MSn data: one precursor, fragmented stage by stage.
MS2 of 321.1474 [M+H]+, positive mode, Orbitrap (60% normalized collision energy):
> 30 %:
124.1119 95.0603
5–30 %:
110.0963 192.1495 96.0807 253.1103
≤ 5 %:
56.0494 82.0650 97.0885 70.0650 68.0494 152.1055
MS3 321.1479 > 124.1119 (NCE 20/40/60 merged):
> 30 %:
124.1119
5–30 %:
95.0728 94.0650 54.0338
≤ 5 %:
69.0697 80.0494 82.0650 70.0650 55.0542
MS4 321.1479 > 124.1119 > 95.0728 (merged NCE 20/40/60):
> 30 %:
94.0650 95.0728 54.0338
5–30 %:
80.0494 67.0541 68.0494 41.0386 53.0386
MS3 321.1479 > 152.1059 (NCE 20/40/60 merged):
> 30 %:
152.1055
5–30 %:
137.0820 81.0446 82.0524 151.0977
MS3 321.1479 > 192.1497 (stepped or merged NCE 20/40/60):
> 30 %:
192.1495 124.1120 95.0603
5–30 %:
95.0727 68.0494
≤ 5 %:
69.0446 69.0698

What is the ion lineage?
C16H22ClN4O+ -(C8H8ClN3O)-> C8H14N+ -(C2H5)-> C6H9N+
C16H22ClN4O+ -(C5H4ClNO)-> C11H18N3+
Based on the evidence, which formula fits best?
C16H21ClN4O
Best-matching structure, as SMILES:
Clc1cnccc1OCC1CCN(CCn2cccn2)CC1
